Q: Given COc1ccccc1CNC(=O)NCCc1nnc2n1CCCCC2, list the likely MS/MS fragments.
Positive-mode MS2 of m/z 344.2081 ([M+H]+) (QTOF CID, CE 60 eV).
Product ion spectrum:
207.125 59 C10H15N4O+
165.078 11 C7H9N4O+
164.119 100 C9H14N3+
152.118 26 C8H14N3+
152.070 11 C8H10NO2+
151.111 13
151.063 6 C6H7N4O+
150.103 10 C8H12N3+
149.095 6
136.088 24 C7H10N3+
122.072 93 C6H8N3+
110.072 15 C5H8N3+
109.064 61 C7H9O+
108.056 29 C5H6N3+
97.064 7
96.056 7 C4H6N3+
91.055 14 C7H7+
